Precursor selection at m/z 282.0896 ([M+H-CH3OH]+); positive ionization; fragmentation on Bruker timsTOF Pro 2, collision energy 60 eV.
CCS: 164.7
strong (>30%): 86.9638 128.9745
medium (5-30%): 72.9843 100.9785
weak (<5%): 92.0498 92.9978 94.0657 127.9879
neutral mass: 313.1081
formula: C15H20ClNO4
smiles: COC1CCCC1C1COCCN1C(=O)c1ccoc1Cl
